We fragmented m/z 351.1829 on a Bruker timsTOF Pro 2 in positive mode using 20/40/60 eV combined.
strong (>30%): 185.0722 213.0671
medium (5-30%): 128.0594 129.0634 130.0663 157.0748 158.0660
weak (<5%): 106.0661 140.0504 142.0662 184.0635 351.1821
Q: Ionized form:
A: [M+H]+
Q: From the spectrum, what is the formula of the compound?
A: C20H22N4O2
Q: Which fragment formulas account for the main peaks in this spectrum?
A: 213.0671 C12H9N2O2+; 185.0722 C11H9N2O+
Q: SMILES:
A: c1cccc(-c2ccc(=O)n(CC(=O)NCC3CCC(C#N)CC3)n2)c1
